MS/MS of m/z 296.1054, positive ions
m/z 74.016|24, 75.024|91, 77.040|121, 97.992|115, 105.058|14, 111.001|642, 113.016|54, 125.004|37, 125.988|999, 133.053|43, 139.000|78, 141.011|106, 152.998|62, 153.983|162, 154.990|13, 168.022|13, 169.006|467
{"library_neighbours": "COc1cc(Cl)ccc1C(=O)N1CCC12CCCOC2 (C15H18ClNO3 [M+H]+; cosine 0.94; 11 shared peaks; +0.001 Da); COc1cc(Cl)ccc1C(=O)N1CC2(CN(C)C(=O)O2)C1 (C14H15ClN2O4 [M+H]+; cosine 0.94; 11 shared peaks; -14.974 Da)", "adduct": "[M+H]+", "formula": "C15H18ClNO3", "fragments": "169.006 C8H6ClO2+, 153.983 C7H3ClO2+, 141.011 C7H6ClO+, 125.988 C6H3ClO+, 111.001 C6H4Cl+, 97.992 C5H3Cl+, 77.040 C6H5+, 75.024 C6H3+", "rdbe": "7", "smiles": "COc1cc(Cl)ccc1C(=O)N1CCOCC1C1CC1", "instrument": "Bruker timsTOF Pro 2", "collision_energy": "60 eV", "ccs": "165.2"}
